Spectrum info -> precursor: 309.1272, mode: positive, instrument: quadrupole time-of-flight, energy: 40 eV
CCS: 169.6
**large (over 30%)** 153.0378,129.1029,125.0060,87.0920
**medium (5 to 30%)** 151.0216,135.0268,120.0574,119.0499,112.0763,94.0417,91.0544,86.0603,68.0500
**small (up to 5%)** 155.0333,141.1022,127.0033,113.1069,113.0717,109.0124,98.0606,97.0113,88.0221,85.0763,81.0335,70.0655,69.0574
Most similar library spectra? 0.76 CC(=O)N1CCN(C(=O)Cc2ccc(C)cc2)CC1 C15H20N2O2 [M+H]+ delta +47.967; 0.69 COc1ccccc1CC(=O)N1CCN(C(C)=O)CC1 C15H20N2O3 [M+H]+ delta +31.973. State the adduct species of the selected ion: [M+H]+. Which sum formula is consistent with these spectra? C15H20N2O3S. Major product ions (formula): 153.0378 C8H9OS+; 125.0060 C6H5OS+; 87.0920 C4H11N2+. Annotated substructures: amide; phenol; thioether; benzene ring; piperazine. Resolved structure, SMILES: CC(=O)N1CCN(C(=O)C(C)Sc2ccc(O)cc2)CC1. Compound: 1-(4-acetylpiperazin-1-yl)-2-[(4-hydroxyphenyl)sulfanyl]propan-1-one.
